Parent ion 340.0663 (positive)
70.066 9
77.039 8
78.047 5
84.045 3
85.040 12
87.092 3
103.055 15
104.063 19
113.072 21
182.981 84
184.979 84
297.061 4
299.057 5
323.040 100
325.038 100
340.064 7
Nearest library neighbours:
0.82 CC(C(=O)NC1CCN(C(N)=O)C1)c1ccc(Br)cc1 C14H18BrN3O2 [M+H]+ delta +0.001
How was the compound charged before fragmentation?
[M+H]+
State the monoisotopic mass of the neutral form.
339.0582
What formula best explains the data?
C14H18BrN3O2
What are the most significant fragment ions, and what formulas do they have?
323.040 C14H16BrN2O2+, 182.981 C8H8Br+, 113.072 C5H9N2O+, 104.063 C8H8+, 103.055 C8H7+
Motif-indicating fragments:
77.039 = phenyl; 70.066 = pyrrolinium (proline/pyrrolidine immonium)
double_bond_equivalents:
7
Candidate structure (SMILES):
Cc1ccc(CC(=O)NC2CCN(C(N)=O)C2)cc1Br
MS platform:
Bruker timsTOF Pro 2
Collision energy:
stepped 20/40/60 eV
CCS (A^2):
170.5
